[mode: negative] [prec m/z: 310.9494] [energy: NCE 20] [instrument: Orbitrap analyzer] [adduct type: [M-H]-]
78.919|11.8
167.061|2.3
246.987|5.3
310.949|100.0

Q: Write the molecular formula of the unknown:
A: C11H9BrN2O2S
Q: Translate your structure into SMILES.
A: O=S(=O)(Nc1ccc(Br)cn1)c1ccccc1
